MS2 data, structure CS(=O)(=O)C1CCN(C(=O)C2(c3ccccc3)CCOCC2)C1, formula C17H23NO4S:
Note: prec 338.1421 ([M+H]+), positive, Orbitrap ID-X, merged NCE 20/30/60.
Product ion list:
91.0540 40 C7H7+
103.0540 9 C8H7+
105.0697 18 C8H9+
117.0697 15 C9H9+
131.0854 29 C10H11+
143.0855 17 C11H11+
150.0583 35 C5H12NO2S+
161.0960 100 C11H13O+
